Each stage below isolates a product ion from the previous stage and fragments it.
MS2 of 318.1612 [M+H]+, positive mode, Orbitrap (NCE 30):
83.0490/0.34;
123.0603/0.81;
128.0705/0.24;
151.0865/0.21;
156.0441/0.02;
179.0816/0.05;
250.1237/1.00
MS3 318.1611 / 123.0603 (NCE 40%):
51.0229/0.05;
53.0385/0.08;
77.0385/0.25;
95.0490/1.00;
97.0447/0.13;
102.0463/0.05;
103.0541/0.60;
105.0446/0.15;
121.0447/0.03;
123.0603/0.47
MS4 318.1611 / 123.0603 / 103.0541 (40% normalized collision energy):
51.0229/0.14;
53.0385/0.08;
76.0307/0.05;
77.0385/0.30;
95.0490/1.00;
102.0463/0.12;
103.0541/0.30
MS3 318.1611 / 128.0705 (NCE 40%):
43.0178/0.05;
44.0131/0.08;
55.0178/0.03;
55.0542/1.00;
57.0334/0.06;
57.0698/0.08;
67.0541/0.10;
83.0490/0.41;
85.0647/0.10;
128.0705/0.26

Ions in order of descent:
C17H21FN3O2+, minus C9H13N3O2 gives C8H8F+, minus FH gives C8H7+
C17H21FN3O2+, minus C11H11FN2 gives C6H10NO2+
Empirical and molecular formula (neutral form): C17H20FN3O2. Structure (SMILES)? c1ccnn1CC1CCOC1C(=O)NCc1ccc(C)c(F)c1.
